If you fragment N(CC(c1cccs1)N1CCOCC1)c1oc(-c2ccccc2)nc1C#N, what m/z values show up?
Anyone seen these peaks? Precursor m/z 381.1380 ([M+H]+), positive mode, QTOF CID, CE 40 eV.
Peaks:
ms2 <- data.frame(Mz = c(136.0221, 109.0112, 148.0224, 163.0334, 141.0453, 104.0499, 169.0408, 88.0761, 121.0114, 191.0281, 162.0017, 105.0338, 164.0168),
  intensity = c(100, 68, 53, 37, 17, 16, 15, 13, 13, 13, 6, 3, 3),
  assignment = c("C7H6NS+", "C6H5S+", "C8H6NS+", "C8H7N2S+", "C9H5N2+", NA, "C10H5N2O+", "C4H10NO+", "C7H5S+", NA, NA, NA, "C8H6NOS+"))
CCS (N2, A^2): 192.3
